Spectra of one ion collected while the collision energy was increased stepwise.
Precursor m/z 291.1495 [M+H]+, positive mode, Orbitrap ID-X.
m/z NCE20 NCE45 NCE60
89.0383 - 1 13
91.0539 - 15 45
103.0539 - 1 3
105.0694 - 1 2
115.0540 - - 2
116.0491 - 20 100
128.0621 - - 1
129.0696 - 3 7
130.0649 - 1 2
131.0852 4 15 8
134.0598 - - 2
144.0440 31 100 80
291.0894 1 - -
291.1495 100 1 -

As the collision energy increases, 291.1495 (C19H19N2O+) gives way to 116.0491 (C8H6N+) as the dominant ion.
Question: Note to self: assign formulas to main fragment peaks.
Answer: 144.0440 C9H6NO+, 131.0852 C10H11+, 116.0491 C8H6N+, 91.0539 C7H7+, 89.0383 C7H5+
Question: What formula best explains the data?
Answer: C19H18N2O
Question: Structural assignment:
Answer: Cc1c(C#N)cccc1C(=O)N1CCC(c2ccccc2)C1
